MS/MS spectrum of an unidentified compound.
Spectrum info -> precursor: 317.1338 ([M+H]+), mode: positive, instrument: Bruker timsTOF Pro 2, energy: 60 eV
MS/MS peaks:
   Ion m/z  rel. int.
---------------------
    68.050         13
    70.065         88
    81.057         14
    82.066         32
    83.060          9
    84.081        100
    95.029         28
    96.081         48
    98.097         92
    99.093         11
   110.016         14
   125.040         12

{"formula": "C14H21FN2O3S", "smiles": "c1(S(=O)(=O)N(C)C2CCCN(C)C2)ccc(F)c(OC)c1"}
